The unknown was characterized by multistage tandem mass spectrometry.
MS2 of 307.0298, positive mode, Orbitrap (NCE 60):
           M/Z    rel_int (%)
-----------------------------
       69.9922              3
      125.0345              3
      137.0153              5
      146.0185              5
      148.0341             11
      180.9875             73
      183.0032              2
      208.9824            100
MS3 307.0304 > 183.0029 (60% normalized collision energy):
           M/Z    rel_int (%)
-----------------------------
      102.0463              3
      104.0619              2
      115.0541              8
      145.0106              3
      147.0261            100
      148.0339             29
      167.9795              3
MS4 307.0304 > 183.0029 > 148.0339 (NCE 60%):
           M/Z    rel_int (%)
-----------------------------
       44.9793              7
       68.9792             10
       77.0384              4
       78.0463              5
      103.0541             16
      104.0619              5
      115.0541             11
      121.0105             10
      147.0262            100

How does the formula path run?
C14H12ClN2O2S+ -(C5H4N2O2)-> C9H8ClS+ -(Cl)-> C9H8S+
{"adduct": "[M+H]+", "formula": "C14H11ClN2O2S", "smiles": "Cc1ccc2c(Cl)c(C(=O)Nc3cc(C)on3)sc2c1"}
